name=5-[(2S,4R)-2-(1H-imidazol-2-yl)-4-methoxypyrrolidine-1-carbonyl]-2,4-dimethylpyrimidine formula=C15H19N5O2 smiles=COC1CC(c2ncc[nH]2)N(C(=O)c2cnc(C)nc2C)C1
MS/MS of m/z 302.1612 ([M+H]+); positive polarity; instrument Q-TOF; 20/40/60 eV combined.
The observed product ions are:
(119.061, 100) [C7H7N2+];(135.056, 65) [C7H7N2O+];(302.161, 47) [C15H20N5O2+];(107.061, 19) [C6H7N2+];(80.050, 12) [C5H6N+];(95.061, 10) [C5H7N2+];(208.108, 8) [C10H14N3O2+];(78.034, 5) [C5H4N+];(100.076, 3) [C5H10NO+]
